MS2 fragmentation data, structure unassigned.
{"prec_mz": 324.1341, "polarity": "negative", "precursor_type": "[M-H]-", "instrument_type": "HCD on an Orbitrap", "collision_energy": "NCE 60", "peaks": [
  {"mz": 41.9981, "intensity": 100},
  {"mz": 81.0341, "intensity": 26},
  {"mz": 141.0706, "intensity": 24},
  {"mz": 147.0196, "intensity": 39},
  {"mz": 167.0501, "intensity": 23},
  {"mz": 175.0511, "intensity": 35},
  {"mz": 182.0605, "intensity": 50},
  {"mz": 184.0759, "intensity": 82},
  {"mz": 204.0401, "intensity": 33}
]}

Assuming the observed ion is [M-H]-, M is 324.1341 + 1.0073 = 325.1414 Da.
Exam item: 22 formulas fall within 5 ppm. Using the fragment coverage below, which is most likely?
C12H20N7O2P -0.7 ppm, 100%
C11H16FN9O2 +0.9 ppm, 100%
C18H19N3O3 -3.9 ppm, 100%
C9H21FN7O3P -4.2 ppm, 91%
C10H21ClFN7O2 -4.8 ppm, 91%
Parsimony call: C18H19N3O3 (-3.9 ppm, RDBE 11) beats C12H20N7O2P, which covers the fragments equally but needs more heteroatom kinds.
The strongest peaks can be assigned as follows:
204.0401 C9H6N3O3-, loss of C9H12
184.0759 C12H10NO-, loss of C6H8N2O2
182.0605 C12H8NO-, loss of C6H10N2O2
175.0511 C9H7N2O2-, loss of C9H11NO
167.0501 C12H7O-, loss of C6H11N3O2
147.0196 C7H3N2O2-, loss of C11H15NO
41.9981 CNO-, loss of C17H18N2O2; cyanate
Substructure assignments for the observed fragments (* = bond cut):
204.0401 *Cn1cc(C(=O)N*)cc(C(=O)NC)c1=O
184.0759 *c1cc(*)c(=O)n(Cc2ccccc2)c1
182.0605 *c1cc(*)c(=O)n(Cc2ccccc2)c1
175.0511 *c1cc(C(=O)NC2CC2)cn(*)c1=O
Match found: C18H19N3O3 / c1ccc(Cn2cc(C(=O)NC3CC3)cc(C(=O)NC)c2=O)cc1
Based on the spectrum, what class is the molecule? Pyridines and derivatives / Pyridinecarboxylic acids and derivatives
